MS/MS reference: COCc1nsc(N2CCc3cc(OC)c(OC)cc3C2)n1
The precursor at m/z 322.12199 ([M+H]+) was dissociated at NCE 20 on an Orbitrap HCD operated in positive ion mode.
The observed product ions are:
**above 30% of base peak** 191.09400, 192.10178, 250.07707, 322.12213
**5-30%** 262.10082, 290.09597, 308.10656
**below 5%** 171.05515, 261.09290
